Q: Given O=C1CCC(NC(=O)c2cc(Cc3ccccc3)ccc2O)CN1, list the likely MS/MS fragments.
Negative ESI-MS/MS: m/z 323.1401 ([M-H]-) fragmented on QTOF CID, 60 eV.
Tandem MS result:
- tall: 183.082 [C13H11O-],208.077 [C14H10NO-],77.040 [C6H5-],105.035 [C7H5O-]
- medium: 206.061 [C14H8NO-],182.074 [C13H10O-],113.072 [C5H9N2O-],111.056 [C5H7N2O-],205.061 [C10H9N2O3-]
- short: 207.070 [C14H9NO-],205.055,166.066 [C12H8N-]
CCS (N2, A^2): 188.2
